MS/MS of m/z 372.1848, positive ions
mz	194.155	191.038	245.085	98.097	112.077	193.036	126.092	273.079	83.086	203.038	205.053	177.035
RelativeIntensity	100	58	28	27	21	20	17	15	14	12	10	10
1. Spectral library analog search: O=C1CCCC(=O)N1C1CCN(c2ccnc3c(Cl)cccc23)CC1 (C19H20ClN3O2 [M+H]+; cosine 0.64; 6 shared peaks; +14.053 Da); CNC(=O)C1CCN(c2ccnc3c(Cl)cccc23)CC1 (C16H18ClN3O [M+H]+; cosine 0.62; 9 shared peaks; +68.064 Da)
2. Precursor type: [M+H]+
3. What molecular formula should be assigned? C21H26ClN3O
4. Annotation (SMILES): O=C(C1CCN(c2ccnc3cc(Cl)ccc23)CC1)N1CCCCCC1
5. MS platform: Bruker timsTOF Pro 2
6. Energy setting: 60 eV
7. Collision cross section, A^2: 192.9
